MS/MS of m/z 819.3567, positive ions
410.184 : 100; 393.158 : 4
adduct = [2M+H]+
formula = C21H23N5O4
instrument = Bruker timsTOF Pro 2
collision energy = 20 eV
ccs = 261.4
